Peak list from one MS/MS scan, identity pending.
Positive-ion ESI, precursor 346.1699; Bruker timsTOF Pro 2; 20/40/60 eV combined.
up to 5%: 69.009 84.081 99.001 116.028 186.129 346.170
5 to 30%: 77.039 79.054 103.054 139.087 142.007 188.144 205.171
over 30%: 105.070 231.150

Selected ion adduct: [M+H]+. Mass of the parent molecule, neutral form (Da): 345.1623. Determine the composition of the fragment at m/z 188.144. C13H18N+. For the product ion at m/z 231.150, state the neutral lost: C3H5N3S. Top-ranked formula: C17H23N5OS. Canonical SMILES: Cc1nnc(NC(=O)NC2CCN(CCc3ccccc3)CC2)s1. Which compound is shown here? 3-(5-methyl-1,3,4-thiadiazol-2-yl)-1-[1-(2-phenylethyl)piperidin-4-yl]urea.
